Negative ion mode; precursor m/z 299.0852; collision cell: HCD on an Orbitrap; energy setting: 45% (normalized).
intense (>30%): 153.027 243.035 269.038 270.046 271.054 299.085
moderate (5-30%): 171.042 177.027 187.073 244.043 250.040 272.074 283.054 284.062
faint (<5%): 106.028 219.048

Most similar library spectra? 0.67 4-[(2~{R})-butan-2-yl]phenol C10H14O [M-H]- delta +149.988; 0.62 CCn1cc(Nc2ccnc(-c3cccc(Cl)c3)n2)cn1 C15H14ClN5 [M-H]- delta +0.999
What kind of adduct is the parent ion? [M-H]-
Candidate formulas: C15H18ClFO3 (-1.2 ppm), C14H10F2N6 (-3.4 ppm), C8H18ClFN6OS (-3.5 ppm), C7H15F2N6O3P (+4.5 ppm); 25 CHNOPSFCl formulas within 5 ppm
Molecular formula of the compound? C14H10F2N6
Peak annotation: 284.062 C13H6F2N6-; 271.054 C12H5F2N6-; 270.046 C12H4F2N6-; 269.038 C12H3F2N6-; 243.035 C11H3F2N5-
How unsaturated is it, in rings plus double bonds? 12
SMILES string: c1(F)cc(F)cc(Nc2nc(C#N)nc3c2ncn3CC)c1
Chemical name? Cruzain-IN-1
